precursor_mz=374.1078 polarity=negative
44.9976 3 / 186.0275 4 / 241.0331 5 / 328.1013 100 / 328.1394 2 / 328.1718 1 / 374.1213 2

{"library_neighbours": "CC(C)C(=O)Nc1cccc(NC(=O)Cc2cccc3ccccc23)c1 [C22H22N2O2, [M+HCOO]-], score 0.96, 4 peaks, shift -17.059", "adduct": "[M+HCOO]-", "neutral_mass": "329.1100", "formula": "C13H14F3N5O2", "fragments": "328.1013 C13H13F3N5O2-", "smiles": "O=C(NCc1nnc2cc(C(F)(F)F)ccn12)N1CCOCC1", "instrument": "Orbitrap ID-X", "collision_energy": "NCE 20"}
